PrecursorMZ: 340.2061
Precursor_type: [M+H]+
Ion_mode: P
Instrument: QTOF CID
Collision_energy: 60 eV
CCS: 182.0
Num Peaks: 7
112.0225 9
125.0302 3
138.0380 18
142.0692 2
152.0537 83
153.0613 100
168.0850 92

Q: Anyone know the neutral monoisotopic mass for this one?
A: 339.1980
Q: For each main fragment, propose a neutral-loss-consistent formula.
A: 168.0850 C9H14NS+; 153.0613 C8H11NS+; 152.0537 C8H10NS+; 138.0380 C7H8NS+; 125.0302 C6H7NS+; 112.0225 C5H6NS+
Q: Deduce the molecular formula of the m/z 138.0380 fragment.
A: C7H8NS+
Q: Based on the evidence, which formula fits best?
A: C17H29N3O2S
Q: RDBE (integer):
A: 5
Q: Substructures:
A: amide; thiazole
Q: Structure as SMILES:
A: CC(NC(=O)CCNC(=O)C(C)(C)C)c1nc(C(C)(C)C)cs1
